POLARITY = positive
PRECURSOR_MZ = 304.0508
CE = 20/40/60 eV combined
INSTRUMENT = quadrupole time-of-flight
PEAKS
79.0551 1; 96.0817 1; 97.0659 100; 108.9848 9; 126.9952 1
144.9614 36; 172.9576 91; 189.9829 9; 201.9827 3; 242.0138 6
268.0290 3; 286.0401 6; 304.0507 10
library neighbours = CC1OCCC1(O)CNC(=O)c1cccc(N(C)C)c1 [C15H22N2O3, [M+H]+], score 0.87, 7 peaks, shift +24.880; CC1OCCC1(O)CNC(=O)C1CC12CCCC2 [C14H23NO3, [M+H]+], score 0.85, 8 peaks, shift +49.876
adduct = [M+H]+
neutral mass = 303.0429
candidate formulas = C12H7ClFN7 (-0.1 ppm), C12H6F5N3O (+1.4 ppm), C13H15Cl2NO3 (+2.1 ppm), C10H11FN3O5P (+4.9 ppm), C6H9ClF3N7O2 (-7.6 ppm); 58 CHNOPSFCl formulas within 10 ppm
formula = C13H15Cl2NO3
fragments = 172.9576 C7H3Cl2O+, 144.9614 C6H3Cl2+, 97.0659 C6H9O+
smiles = C1(O)(CNC(=O)c2cc(Cl)ccc2Cl)CCOC1C
name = 2,5-dichloro-N-[(3-hydroxy-2-methyloxolan-3-yl)methyl]benzamide
